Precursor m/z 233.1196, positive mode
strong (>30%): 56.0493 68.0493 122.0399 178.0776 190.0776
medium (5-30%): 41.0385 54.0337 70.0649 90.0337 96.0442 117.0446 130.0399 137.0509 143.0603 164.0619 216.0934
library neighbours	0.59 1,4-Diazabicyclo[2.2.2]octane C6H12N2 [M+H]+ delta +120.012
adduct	[M+H]+
formula	C12H13FN4
groups	primary amine, benzene ring, aryl fluoride
smiles	NC1CCc2nnc(-c3ccccc3F)n2C1
instrument	Orbitrap ID-X
collision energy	NCE 60
